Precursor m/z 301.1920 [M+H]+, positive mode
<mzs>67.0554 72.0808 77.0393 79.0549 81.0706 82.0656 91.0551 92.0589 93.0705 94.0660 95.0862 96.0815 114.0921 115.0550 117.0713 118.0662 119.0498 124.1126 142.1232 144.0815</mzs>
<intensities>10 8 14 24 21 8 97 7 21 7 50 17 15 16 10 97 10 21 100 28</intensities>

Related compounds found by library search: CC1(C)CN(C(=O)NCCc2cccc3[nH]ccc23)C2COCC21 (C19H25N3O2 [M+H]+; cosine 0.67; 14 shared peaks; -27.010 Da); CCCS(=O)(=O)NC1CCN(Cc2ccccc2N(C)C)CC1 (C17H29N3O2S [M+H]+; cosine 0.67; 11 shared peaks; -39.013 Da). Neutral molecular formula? C18H24N2O2. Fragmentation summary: 144.0815 C10H10N+; 142.1232 C8H16NO+; 124.1126 C8H14N+; 118.0662 C8H8N+; 95.0862 C7H11+; 93.0705 C7H9+; 91.0551 C7H7+; 79.0549 C6H7+. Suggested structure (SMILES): Cc1ccc(-c2cc(CN3CCC(CO)CC3C)on2)cc1. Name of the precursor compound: [(2S,4S)-2-methyl-1-{[3-(4-methylphenyl)-1,2-oxazol-5-yl]methyl}piperidin-4-yl]methanol. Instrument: Bruker timsTOF Pro 2. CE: 60 eV. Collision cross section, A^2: 179.0.
